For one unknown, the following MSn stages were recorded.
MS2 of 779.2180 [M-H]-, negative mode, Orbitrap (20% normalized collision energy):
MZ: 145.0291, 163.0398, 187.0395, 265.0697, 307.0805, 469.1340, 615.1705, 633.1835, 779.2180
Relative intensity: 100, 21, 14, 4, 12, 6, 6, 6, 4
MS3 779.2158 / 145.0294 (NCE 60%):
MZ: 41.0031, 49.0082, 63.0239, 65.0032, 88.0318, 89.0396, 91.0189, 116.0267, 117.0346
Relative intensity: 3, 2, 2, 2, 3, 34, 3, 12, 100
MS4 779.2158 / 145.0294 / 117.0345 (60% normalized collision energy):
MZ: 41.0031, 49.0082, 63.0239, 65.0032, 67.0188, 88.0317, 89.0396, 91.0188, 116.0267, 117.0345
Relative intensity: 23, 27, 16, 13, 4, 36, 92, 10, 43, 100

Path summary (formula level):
C39H39O17-, minus C30H34O15 gives C9H5O2-, minus CO gives C8H5O-
- Proposed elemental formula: C39H40O17
- Based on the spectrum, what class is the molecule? Hydroxycinnamic acids and derivatives
- Top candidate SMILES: c1(C=CC(=O)OCC2OC(OC3(CO)OC(CO)C(OC(=O)C=Cc4ccc(O)cc4)C3O)C(OC(=O)C=Cc3ccc(O)cc3)C(O)C2O)ccc(O)cc1
- What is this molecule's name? Myricadenin A
